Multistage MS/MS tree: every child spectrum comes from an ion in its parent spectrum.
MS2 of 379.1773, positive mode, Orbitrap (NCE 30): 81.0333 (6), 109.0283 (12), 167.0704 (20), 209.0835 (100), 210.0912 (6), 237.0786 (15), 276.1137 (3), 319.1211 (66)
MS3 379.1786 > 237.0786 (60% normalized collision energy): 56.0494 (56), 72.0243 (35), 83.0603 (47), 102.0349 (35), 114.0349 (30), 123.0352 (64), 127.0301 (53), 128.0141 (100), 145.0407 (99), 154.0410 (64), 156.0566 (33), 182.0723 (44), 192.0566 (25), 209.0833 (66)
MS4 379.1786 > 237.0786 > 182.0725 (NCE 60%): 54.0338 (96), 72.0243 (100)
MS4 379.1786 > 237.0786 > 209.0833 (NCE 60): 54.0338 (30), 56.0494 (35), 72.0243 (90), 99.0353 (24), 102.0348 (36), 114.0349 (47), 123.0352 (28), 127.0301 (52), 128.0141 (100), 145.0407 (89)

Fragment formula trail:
C18H24FN4O4+ -(C8H14O2)-> C10H10FN4O2+ -(C2HNO)-> C8H9FN3O+
C18H24FN4O4+ -(C8H14O2)-> C10H10FN4O2+ -(CO)-> C9H10FN4O+
ADDUCT: [M+H]+
FORMULA: C18H23FN4O4
SMILES: Cc1nc(N2CCN(C(=O)c3ccc(COC(C)C)o3)CC2)[nH]c(=O)c1F
NAME: 5-fluoro-6-methyl-2-(4-{5-[(propan-2-yloxy)methyl]furan-2-carbonyl}piperazin-1-yl)-3,4-dihydropyrimidin-4-one
